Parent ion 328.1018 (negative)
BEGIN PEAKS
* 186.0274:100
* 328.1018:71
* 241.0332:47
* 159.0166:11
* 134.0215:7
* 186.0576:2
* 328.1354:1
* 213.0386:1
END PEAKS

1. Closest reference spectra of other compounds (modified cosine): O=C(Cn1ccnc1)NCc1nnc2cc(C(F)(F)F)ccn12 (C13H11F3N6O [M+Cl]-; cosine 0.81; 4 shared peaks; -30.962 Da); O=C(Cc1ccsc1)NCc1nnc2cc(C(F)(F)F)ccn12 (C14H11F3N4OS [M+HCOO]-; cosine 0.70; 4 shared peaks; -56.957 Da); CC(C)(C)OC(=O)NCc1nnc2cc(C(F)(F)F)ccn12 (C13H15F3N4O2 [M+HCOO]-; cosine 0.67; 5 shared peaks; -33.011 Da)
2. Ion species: [M-H]-
3. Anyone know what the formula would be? C13H14F3N5O2
4. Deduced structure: O=C(NCc1nnc2cc(C(F)(F)F)ccn12)N1CCOCC1
5. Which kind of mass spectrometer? Orbitrap ID-X
6. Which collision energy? stepped or merged NCE 20/30/60
